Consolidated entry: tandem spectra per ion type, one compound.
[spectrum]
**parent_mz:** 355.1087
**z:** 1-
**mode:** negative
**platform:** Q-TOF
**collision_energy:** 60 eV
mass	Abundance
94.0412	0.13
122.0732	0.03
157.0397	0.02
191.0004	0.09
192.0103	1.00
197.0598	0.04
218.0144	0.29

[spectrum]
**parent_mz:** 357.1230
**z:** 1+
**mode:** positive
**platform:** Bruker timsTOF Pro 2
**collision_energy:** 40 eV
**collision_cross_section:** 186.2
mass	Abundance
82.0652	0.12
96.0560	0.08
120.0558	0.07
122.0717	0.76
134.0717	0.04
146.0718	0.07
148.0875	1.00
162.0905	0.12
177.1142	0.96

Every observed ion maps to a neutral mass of 356.1160 from 355.1087 as [M-H]-, 356.1157 from 357.1230 as [M+H]+.
Question: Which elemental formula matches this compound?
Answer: C17H17ClN6O
Question: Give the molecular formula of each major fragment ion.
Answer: from the [M-H]- precursor, 218.0144 C10H5ClN3O-, 191.0004 C9H4ClN2O-, 94.0412 C4H4N3-
Question: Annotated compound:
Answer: 7-chloro-2-{[4-(pyrimidin-2-yl)piperazin-1-yl]methyl}-3,4-dihydroquinazolin-4-one
Question: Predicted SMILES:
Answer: O=c1[nH]c(CN2CCN(c3ncccn3)CC2)nc2cc(Cl)ccc12
